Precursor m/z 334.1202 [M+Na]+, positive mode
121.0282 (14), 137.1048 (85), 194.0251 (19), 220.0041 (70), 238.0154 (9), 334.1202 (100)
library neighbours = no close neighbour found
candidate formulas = C14H21N3O3S (+2.0 ppm), C19H18FNO2 (-3.8 ppm), C15H14FN7 (+4.8 ppm); 19 CHNOPSFCl formulas within 5 ppm
formula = C14H21N3O3S
fragments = 220.0041 C8H7NNaO3S+; 194.0251 C7H9NNaO2S+; 137.1048 C6H14N2Na+
smiles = N(C(=O)NN1CCCCCC1)S(=O)(=O)c1ccc(C)cc1
name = tolazamide
instrument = Orbitrap ID-X
collision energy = NCE 20/30 merged
